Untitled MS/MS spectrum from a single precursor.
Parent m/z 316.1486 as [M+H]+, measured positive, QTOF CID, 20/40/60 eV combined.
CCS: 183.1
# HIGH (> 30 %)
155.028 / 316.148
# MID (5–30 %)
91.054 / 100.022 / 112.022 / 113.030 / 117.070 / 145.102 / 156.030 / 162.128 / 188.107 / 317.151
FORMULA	C17H21N3OS
SMILES	Cc1ncc(CNC(=O)N2CCC(Cc3ccccc3)C2)s1
